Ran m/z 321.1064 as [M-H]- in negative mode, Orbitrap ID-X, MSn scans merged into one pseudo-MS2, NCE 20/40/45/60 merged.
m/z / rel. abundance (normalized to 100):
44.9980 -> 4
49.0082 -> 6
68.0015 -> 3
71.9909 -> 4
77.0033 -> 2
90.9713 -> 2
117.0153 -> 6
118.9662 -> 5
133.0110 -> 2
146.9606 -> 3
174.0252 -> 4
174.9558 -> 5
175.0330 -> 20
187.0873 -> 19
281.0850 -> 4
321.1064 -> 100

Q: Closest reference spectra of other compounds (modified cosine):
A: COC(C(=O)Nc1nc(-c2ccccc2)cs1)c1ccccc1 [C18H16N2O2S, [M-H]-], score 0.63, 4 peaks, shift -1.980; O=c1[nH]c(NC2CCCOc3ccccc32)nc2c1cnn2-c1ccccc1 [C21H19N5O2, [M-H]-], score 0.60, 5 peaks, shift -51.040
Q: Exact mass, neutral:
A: 322.1140
Q: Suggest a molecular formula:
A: C19H18N2OS
Q: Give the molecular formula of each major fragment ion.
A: 175.0330 C9H7N2S-, 174.0252 C9H6N2S-, 49.0082 C4H-
Q: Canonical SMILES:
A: C(C)C(C(=O)Nc1nc(-c2ccccc2)cs1)c1ccccc1
